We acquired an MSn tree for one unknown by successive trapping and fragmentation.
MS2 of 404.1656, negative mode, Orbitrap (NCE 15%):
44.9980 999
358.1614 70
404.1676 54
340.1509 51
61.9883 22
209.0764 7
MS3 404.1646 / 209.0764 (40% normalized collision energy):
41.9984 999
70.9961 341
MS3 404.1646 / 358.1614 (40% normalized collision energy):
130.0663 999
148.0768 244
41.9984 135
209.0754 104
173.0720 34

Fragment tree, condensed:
C20H26N3O4S-, minus C10H13NO3 gives C10H13N2OS-
C20H26N3O4S-, minus CH2O2 gives C19H24N3O2S-
1. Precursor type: [M+HCOO]-
2. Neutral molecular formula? C19H25N3O2S
3. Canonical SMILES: CC(C)(C)c1nc(CCNC(=O)NC2c3ccccc3CC2O)cs1
